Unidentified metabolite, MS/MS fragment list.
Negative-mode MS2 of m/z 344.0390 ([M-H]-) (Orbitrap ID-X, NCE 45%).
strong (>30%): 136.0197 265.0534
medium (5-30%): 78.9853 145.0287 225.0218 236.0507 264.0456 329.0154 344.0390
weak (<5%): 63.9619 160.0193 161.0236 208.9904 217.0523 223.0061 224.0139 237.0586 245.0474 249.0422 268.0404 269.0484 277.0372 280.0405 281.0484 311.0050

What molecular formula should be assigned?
C17H12FNO4S
Resolved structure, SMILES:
CS(=O)(=O)c1ccc(Oc2cc(F)cc(C#N)c2)c2c1C(=O)CC2
